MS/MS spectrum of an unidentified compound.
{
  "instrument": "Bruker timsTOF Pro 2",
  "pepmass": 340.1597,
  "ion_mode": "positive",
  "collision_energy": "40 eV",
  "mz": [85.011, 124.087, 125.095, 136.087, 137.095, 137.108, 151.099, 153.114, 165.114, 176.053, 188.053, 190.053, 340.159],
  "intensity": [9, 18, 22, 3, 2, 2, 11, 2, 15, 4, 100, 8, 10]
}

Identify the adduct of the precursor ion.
[M+H]+
From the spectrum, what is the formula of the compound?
C18H21N5S
Which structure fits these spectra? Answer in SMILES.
CCc1nnc2n1CCN(Cc1sc(-c3ccccc3)nc1C)C2
